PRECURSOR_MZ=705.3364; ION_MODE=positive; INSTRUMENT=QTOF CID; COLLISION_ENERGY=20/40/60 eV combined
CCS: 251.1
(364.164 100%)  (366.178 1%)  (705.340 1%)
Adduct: [2M+Na]+
Formula: C19H23N3O3
Fragments: 364.164 C19H23N3NaO3+
Rdbe: 10
